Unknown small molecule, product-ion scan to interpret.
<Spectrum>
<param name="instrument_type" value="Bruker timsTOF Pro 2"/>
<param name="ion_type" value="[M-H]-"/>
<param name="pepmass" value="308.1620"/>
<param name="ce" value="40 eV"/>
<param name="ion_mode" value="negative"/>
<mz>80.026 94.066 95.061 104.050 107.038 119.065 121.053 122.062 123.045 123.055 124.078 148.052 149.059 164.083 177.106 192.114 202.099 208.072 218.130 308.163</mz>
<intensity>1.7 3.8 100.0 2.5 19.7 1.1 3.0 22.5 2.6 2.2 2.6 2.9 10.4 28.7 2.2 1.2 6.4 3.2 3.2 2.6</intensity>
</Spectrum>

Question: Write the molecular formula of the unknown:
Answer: C15H23N3O4
Question: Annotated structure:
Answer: CCOC1CC(NC(=O)c2cc(C)nn2C)(C(=O)O)C1(C)C
